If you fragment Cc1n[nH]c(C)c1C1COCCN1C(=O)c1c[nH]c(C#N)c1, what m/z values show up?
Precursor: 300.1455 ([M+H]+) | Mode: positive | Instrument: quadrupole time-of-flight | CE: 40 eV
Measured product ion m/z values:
86.061 31
91.029 5
97.076 6
109.076 2
110.084 4
118.040 3
119.024 100
121.076 2
123.092 3
139.087 23
162.066 15
